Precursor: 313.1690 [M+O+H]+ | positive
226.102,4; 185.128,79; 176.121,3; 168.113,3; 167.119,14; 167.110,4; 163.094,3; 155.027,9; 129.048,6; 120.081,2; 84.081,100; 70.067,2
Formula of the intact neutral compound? C14H24N4OS. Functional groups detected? tertiary amine; urea; pyrrolidine; thiazole. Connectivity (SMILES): CCC(CN1CCCC1)NC(=O)Nc1nc(C)c(C)s1. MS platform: Bruker timsTOF Pro 2. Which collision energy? 40 eV. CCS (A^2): 175.4.
